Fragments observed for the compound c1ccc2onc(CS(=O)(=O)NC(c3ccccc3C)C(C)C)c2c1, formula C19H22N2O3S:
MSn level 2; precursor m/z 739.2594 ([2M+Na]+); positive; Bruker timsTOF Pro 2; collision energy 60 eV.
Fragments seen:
+++, above 30% of base peak: 105.070 [C8H9+],147.117 [C11H15+],235.015 [C8H8N2NaO3S+],381.124 [C19H22N2NaO3S+] | ++, 5-30%: 119.085,213.032 [C8H9N2O3S+]
Collision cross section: 263.4
